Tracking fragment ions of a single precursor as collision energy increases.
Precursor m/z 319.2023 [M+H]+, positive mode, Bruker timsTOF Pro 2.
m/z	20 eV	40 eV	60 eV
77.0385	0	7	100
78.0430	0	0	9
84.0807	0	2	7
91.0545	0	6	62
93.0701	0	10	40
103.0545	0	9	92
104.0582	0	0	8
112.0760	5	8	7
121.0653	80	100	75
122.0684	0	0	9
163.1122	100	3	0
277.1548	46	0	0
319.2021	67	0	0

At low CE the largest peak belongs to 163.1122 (C11H15O+); by high CE, 77.0385 (C6H5+) is largest.
Q: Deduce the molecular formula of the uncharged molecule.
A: C18H26N2O3
Q: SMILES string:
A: c1(CCNC(=O)C2(C)CCN(C)C2=O)ccc(OC(C)C)cc1
